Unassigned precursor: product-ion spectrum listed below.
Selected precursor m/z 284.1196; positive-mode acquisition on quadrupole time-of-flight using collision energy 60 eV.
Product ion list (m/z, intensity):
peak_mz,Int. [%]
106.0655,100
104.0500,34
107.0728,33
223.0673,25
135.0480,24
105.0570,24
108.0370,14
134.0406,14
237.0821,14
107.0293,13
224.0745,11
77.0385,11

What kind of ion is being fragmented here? [M+H]+
Formula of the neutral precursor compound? C16H14FN3O
2D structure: Cc1c(NCc2cc(F)ccc2C#N)cccc1C(N)=O
Name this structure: 3-{[(2-cyano-5-fluorophenyl)methyl]amino}-2-methylbenzamide
